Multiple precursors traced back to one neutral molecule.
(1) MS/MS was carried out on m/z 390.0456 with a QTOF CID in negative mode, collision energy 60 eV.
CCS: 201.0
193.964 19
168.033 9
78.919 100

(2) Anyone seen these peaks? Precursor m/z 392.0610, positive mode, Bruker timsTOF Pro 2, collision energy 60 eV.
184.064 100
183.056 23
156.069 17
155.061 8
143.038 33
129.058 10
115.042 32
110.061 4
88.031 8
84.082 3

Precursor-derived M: 391.0529 from 390.0456 as [M-H]-, 391.0537 from 392.0610 as [M+H]+.
1. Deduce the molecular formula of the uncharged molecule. C17H18BrN3O3
2. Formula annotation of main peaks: from the [M-H]- precursor, 78.919 Br-
3. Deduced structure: n1(-c2ccc(Br)cc2)nc(C(=O)N2CCC(C(=O)O)CC2)cc1C
